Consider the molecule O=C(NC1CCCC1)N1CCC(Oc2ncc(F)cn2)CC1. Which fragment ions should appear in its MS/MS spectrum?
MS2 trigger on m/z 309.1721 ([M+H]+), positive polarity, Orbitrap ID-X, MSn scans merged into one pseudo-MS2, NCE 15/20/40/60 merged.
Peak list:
41.0386 (9) 42.0337 (5)
55.0540 (28) 56.0492 (29)
67.0541 (34) 69.0697 (16)
84.0805 (100) 110.0599 (27)
115.0298 (4) 127.0864 (6)
195.1491 (90) 309.1715 (9)
